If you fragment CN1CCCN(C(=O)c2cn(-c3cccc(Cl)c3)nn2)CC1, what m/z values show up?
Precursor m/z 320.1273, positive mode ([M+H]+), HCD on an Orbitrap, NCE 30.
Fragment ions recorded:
180.0211 <100>, 113.1070 <78> (C6H13N2+),
113.0706 <34> (C5H9N2O+), 178.0054 <15>,
320.1252 <13> (C15H19ClN5O+), 58.0648 <12> (C3H8N+),
84.0803 <7> (C5H10N+), 70.0648 <7> (C4H8N+),
178.0422 <6>, 96.0804 <6> (C6H10N+),
115.1227 <5> (C6H15N2+), 278.1050 <4>,
98.0835 <4> (C5H10N2+), 180.0578 <3>,
82.0647 <3> (C5H8N+), 72.0803 <3> (C4H10N+)
